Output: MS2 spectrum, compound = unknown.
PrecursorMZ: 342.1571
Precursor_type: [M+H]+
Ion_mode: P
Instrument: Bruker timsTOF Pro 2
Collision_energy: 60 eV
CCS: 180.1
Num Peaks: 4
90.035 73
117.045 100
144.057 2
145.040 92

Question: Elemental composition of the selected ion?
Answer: C17H20N5O3+
Question: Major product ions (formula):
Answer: 145.040 C8H5N2O+; 117.045 C7H5N2+
Question: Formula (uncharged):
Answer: C17H19N5O3
Question: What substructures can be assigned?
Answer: amide, benzene ring, morpholine, pyrazole
Question: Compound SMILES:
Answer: CC(C)c1nnc(C2CN(C(=O)c3cccc4cn[nH]c34)CCO2)o1
